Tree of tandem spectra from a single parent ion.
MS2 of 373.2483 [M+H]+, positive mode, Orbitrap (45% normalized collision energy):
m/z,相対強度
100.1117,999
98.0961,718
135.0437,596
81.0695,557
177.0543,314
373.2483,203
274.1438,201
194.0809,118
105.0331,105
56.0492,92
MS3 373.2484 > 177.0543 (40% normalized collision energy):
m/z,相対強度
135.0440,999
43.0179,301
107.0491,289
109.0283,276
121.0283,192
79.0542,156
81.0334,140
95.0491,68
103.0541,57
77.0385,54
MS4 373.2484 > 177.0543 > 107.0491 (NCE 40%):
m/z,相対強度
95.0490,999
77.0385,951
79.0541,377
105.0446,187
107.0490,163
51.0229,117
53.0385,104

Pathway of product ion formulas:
C22H33N2O3+ -(C12H24N2)-> C10H9O3+ -(C3H2O2)-> C7H7O+
Q: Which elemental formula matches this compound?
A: C22H32N2O3
Q: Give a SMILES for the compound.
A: CC1CCN(C2CCC(NC(=O)CC3COc4ccccc4O3)CC2)CC1
